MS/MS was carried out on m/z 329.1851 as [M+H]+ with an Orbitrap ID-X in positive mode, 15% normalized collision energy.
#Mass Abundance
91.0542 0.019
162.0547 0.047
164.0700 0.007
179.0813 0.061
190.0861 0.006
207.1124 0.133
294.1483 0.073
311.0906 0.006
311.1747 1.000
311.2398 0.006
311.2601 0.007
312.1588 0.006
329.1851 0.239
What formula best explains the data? C19H24N2O3. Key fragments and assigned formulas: 311.1747 C19H23N2O2+, 294.1483 C19H20NO2+, 207.1124 C11H15N2O2+. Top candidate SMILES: CC(CCc1ccccc1)NCC(O)c1ccc(O)c(C(N)=O)c1. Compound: labetalol.
